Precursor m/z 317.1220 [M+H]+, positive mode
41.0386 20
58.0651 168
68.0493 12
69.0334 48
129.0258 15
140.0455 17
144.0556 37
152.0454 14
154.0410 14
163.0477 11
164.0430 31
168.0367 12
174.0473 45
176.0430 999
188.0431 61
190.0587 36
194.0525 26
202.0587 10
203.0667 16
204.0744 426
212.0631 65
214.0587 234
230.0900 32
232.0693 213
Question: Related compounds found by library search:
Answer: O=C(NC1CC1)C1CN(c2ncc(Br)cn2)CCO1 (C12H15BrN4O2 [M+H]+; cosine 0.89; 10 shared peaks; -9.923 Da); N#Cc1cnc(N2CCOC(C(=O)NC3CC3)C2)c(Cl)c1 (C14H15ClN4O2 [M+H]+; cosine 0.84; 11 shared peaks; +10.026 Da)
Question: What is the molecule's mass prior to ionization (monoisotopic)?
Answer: 316.1147
Question: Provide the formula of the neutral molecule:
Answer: C13H15F3N4O2
Question: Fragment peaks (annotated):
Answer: 232.0693 C9H9F3N3O+, 214.0587 C9H7F3N3+, 204.0744 C8H9F3N3+, 176.0430 C6H5F3N3+, 58.0651 C3H8N+
Question: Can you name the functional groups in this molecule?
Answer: amide, morpholine, pyrimidine, trifluoromethyl
Question: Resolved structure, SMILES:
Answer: O=C(NC1CC1)C1CN(c2nccc(C(F)(F)F)n2)CCO1
Question: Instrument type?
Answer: Orbitrap ID-X
Question: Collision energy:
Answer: NCE 60%
